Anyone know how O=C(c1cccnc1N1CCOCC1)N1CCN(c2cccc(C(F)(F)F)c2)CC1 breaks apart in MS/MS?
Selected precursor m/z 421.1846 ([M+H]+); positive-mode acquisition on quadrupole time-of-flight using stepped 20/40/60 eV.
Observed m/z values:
high, > 30 %: 145.0764; 161.0714; 191.0819; 421.1855 | mid, 5–30 %: 92.0497; 133.0763; 173.0715 | low, ≤ 5 %: 163.0851
